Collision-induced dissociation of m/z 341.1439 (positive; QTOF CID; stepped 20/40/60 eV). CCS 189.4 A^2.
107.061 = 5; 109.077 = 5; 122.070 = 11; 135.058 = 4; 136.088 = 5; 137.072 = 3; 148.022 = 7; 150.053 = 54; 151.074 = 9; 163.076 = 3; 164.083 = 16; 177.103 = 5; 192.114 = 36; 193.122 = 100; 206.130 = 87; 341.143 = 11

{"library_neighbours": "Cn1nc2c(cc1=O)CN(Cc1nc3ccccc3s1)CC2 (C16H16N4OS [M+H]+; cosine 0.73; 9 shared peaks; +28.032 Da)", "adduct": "[M+H]+", "formula": "C18H20N4OS", "groups": "tertiary amine; benzene ring; thiazole", "smiles": "CCCn1nc2c(cc1=O)CN(Cc1nc3ccccc3s1)CC2"}
